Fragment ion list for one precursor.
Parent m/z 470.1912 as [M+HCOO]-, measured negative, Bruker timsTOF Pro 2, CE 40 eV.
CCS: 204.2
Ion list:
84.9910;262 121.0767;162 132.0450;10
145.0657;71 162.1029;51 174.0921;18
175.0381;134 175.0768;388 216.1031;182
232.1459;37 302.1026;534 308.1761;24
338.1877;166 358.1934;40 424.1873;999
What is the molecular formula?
C21H26F3N3O3
Annotated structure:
Cc1n[nH]c(C)c1C(C)CC(=O)NC1(c2cccc(OC(F)(F)F)c2)CCOCC1
